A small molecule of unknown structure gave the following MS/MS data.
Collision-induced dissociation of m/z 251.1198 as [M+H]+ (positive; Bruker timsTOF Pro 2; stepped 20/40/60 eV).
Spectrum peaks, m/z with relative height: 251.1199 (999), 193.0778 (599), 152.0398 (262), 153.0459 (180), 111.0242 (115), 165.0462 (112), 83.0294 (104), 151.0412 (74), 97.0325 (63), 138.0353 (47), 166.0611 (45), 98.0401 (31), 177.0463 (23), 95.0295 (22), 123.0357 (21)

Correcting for [M+H]+, the parent compound comes out at 251.1198 - 1.0073 = 250.1125 Da.
Mass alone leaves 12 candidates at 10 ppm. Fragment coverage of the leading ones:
C6H15FN8S +0.3 ppm, 78%
C13H15FN2O2 +3.1 ppm, 93%
C8H16ClFN6 +6.5 ppm, 91%
C6H12F2N8O +9.2 ppm, 92%
The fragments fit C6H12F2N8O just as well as C13H15FN2O2, but the true formula is C13H15FN2O2 (+3.1 ppm, RDBE 7).
Taking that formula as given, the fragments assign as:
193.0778 C10H10FN2O+, loss of C3H6O
165.0462 C8H6FN2O+, loss of C5H10O
153.0459 C7H6FN2O+, loss of C6H10O
152.0398 C7H5FN2O+, loss of C6H11O
138.0353 C7H5FNO+, loss of C6H11NO
Cleavage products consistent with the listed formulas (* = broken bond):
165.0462 *CN(*)c1nc2cc(F)ccc2o1
153.0459 *N(*)c1nc2cc(F)ccc2o1
152.0398 *N(*)c1nc2cc(F)ccc2o1
138.0353 *c1nc2cc(F)ccc2o1
Compound: n1c(N2CC(C)OCC2C)oc2ccc(F)cc12; Formula: C13H15FN2O2
Record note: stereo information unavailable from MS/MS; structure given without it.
